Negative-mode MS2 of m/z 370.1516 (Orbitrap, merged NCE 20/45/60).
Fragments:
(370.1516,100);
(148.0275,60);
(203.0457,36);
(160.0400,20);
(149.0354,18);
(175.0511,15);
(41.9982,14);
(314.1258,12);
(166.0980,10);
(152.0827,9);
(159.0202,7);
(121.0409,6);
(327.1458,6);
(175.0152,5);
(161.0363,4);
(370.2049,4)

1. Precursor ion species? [M-H]-
2. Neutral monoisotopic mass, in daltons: 371.1594
3. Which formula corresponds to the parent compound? C18H21N5O4
4. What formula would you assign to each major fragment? 203.0457 C10H7N2O3-; 160.0400 C9H6NO2-; 149.0354 C7H5N2O2-
5. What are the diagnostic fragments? 41.9982 = cyanate
6. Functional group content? lactam, urea, benzene ring, piperidine
7. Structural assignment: Cc1noc(C2CCN(C(=O)Nc3ccc4c(c3)NC(=O)C(C)O4)CC2)n1
